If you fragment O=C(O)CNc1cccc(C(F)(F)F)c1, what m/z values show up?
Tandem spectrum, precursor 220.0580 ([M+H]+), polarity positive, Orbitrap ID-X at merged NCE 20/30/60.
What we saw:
strong (>30%): 174.0527 [C8H7F3N+]
medium (5-30%): 127.0350 [C7H5F2+] 145.0257 [C7H4F3+]
weak (<5%): 104.0491 [C7H6N+] 105.0570 [C7H7N+] 146.0334 [C7H5F3+] 154.0460 [C8H6F2N+] 220.0591
